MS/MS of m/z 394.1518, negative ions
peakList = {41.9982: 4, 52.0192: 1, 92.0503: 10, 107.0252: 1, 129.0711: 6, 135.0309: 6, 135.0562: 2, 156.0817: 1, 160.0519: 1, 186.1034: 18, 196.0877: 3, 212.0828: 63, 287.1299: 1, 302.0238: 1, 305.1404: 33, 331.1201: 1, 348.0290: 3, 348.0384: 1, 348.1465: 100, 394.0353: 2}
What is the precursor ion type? [M+HCOO]-
Possible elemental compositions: C19H19N5O2 (-0.8 ppm), C16H23ClF3N3 (+1.0 ppm), C15H28Cl2F3N (-4.3 ppm); 27 CHNOPSFCl formulas within 5 ppm
Empirical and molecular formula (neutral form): C19H19N5O2
Label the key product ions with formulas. 348.1465 C19H18N5O2-, 305.1404 C18H17N4O-, 212.0828 C12H10N3O-, 186.1034 C11H12N3-, 92.0503 C6H6N-
Parent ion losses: CH2O2 (formic acid from the adduct) to 348.1465
Inferred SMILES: Cc1cc(C)cc(-c2cc(NC(=O)c3ccc(NC(N)=O)cc3)n[nH]2)c1
Identify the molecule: 4-(carbamoylamino)-N-[3-(3,5-dimethylphenyl)-1H-pyrazol-5-yl]benzamide
Instrument: Orbitrap ID-X, MSn scans merged into one pseudo-MS2
Energy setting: merged NCE 20/30/40/60
